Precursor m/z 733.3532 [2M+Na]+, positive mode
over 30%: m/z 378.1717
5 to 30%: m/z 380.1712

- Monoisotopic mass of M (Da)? 355.1817
- Formula: C18H29NO4S
- Parent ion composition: C36H58N2NaO8S2+
- MS2 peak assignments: 378.1717 C18H29NNaO4S+
- Unsaturation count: 5
- MS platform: Bruker timsTOF Pro 2
- Energy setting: 20/40/60 eV combined
- CCS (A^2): 260.7
